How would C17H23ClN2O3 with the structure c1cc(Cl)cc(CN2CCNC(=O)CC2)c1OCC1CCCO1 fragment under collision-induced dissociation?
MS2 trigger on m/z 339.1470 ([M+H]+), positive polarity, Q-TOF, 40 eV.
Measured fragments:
dominant (above 30% of base peak):
146.073 153.047 [C9H10Cl+] 155.026 [C8H8ClO+] 181.042 [C10H10ClO+]
intermediate (5-30%):
115.055 117.070 125.016 [C7H6Cl+] 131.050 [C9H7O+] 139.032 [C8H8Cl+] 141.011 [C7H6ClO+] 145.065 [C10H9O+] 179.027 [C10H8ClO+]
minor (below 5%):
143.026 [C7H8ClO+] 144.094 [C11H12+] 163.032 [C10H8Cl+] 207.057 [C12H12ClO+]
CCS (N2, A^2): 178.1
